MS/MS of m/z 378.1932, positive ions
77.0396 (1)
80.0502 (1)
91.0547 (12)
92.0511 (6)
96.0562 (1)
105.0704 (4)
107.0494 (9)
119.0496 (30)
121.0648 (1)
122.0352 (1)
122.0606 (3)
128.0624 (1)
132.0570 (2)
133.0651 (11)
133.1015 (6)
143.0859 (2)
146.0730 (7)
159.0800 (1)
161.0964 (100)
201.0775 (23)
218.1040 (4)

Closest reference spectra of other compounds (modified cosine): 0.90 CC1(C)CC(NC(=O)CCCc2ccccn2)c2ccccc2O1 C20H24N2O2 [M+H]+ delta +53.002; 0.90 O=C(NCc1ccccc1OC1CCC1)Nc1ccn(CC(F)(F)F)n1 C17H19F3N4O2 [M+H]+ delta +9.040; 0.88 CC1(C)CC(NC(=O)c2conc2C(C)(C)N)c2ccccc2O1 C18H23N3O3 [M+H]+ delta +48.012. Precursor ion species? [M+H]+. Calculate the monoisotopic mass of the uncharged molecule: 377.1852. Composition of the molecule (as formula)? C21H23N5O2. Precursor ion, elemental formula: C21H24N5O2+. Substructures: urea, benzene ring, pyridine, pyrazole. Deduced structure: CC1(C)CC(NC(=O)Nc2ccn(Cc3ccncc3)n2)c2ccccc2O1. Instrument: Bruker timsTOF Pro 2. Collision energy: 40 eV. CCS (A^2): 185.7.
